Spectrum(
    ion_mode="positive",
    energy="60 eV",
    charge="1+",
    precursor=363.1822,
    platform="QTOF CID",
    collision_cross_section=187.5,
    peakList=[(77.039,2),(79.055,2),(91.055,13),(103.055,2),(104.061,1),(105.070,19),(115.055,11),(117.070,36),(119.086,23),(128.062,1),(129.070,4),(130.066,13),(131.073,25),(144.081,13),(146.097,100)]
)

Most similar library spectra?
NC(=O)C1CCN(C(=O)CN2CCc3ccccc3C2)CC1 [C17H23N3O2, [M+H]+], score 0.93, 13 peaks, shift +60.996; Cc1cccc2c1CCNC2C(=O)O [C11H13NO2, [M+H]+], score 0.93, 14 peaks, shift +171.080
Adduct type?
[M+H]+
Formulas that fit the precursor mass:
C15H28Cl2N6 (-0.9 ppm), C21H22N4O2 (+1.8 ppm), C11H28F2N6OS2 (+4.2 ppm); 67 CHNOPSFCl formulas within 10 ppm
Neutral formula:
C21H22N4O2
Can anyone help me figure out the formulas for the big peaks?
146.097 C10H12N+; 131.073 C9H9N+; 117.070 C9H9+
Which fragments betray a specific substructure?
91.055 = benzyl/tropylium
Which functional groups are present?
amide; tertiary amine; benzene ring
Which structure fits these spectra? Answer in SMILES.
O=C(Cc1noc(CN2CCc3ccccc3C2)n1)NCc1ccccc1
